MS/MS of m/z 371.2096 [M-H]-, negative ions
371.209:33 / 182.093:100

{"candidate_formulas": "C20H28N4O3 (+2.0 ppm), C12H32N6O5S (+3.7 ppm), C14H30F2N4O5 (-4.2 ppm), C20H28F4N2 (-5.3 ppm); 49 CHNOPSFCl formulas within 10 ppm", "formula": "C20H28N4O3", "fragments": "182.093 C8H12N3O2-", "groups": "imide, urea, benzene ring, pyrrolidine", "smiles": "Cc1cc(C)cc(CC(C)NC(=O)N2CCC(CN3C(=O)CNC3=O)C2)c1", "instrument": "Bruker timsTOF Pro 2", "collision_energy": "stepped 20/40/60 eV", "ccs": "192.3"}
